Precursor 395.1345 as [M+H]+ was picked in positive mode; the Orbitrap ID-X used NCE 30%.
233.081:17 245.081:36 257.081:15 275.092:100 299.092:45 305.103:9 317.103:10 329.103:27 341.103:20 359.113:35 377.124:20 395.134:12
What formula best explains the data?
C19H22O9
Precursor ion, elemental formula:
C19H23O9+
Sum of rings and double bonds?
9
Ontology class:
Carbohydrates and carbohydrate conjugates
NP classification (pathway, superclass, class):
Polyketides / Chromanes
Structural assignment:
C1(O)C(c2c(O)cc(C)c3c(=O)cc(CC(C)=O)oc23)OC(CO)C(O)C1O
Name:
Aloeresin B
Occurrence, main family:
Asphodelaceae
